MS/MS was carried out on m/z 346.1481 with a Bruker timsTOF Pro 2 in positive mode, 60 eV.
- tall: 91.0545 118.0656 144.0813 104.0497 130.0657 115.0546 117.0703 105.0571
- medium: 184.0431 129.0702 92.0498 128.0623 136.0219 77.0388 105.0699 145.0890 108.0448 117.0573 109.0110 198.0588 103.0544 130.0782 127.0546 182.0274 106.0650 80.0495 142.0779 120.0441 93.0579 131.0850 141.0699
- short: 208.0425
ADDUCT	[M+H]+
CANDIDATE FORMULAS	C19H23NO3S (+2.8 ppm), C17H25F2NS2 (+3.4 ppm), C17H20FN5S (-4.4 ppm), C11H20ClN9O2 (-5.9 ppm); 57 CHNOPSFCl formulas within 10 ppm
FORMULA	C19H23NO3S
DIAGNOSTIC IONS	91.0545 = benzyl/tropylium
SMILES	CS(=O)(=O)c1ccccc1N1CCC(c2ccccc2)C(CO)C1
